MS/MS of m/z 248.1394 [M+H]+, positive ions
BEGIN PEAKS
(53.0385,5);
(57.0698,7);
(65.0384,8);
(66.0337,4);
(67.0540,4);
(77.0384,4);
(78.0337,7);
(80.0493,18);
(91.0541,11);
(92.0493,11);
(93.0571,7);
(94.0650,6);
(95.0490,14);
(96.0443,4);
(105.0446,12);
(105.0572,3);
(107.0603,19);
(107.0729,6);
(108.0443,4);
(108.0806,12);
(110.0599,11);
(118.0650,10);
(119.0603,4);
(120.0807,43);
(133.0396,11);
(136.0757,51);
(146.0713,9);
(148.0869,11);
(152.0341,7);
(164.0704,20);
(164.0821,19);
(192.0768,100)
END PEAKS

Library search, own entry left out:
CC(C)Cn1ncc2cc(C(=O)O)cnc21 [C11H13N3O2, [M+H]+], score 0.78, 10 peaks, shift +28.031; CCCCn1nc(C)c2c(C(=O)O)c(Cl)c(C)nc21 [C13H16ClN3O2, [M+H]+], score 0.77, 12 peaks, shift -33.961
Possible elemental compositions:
C13H17N3O2 (+0.2 ppm), C8H18ClN7 (+3.7 ppm), C10H18FN3O3 (-4.4 ppm)
Best-fit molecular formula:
C13H17N3O2
Is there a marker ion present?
57.0698 = butyl cation
Propose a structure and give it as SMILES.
Cc1cc(C(=O)O)c2c(C)nn(C(C)(C)C)c2n1
Identify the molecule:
1-tert-butyl-3,6-dimethyl-1H-pyrazolo[3,4-b]pyridine-4-carboxylic acid
Instrument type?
Orbitrap ID-X
Energy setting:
60% (normalized)
